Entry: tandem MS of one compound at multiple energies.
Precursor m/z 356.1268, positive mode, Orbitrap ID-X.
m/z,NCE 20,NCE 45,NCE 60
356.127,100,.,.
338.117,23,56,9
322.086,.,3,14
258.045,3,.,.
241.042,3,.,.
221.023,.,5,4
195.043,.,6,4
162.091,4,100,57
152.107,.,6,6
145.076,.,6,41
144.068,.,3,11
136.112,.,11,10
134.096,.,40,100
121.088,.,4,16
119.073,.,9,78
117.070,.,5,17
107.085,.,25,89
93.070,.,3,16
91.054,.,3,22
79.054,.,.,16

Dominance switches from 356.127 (C18H19ClN5O+) to 134.096 (C9H12N+) across the collision energy range.
ADDUCT: [M+H]+
FRAGMENTS: 338.117 C18H17ClN5+; 322.086 C17H13ClN5+; 162.091 C10H12NO+; 145.076 C9H9N2+; 144.068 C9H8N2+; 136.112 C9H14N+; 134.096 C9H12N+; 121.088 C8H11N+
FORMULA: C18H18ClN5O
NAME: N-[1-(3-chloropyridin-2-yl)-1H-pyrazol-3-yl]-2-methyl-6-(propan-2-yl)pyridine-3-carboxamide
SMILES: Cc1nc(C(C)C)ccc1C(=O)Nc1ccn(-c2ncccc2Cl)n1
